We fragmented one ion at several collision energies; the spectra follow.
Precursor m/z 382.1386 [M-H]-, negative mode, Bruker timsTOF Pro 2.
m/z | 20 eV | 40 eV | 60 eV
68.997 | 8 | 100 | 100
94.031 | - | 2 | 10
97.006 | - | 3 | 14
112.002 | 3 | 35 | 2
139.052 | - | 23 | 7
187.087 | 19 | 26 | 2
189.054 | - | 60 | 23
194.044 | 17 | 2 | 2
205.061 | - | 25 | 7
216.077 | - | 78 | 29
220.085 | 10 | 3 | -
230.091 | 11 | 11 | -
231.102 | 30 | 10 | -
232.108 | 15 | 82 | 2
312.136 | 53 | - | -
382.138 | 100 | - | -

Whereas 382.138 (C18H19F3N3O3-) is the most intense fragment under gentle conditions, 68.997 (CF3-) prevails under harsh ones.
Major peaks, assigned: 312.136 C17H18N3O3-, 232.108 C12H14N3O2-, 230.091 C10H11F3N3-, 194.044 C7H7F3NO2-, 187.087 C11H11N2O-, 112.002 C2HF3NO-, 68.997 CF3-. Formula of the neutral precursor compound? C18H20F3N3O3. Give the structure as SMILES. CC(C)C(NC(=O)C(F)(F)F)C(=O)N(Cc1cccnc1)Cc1ccco1.
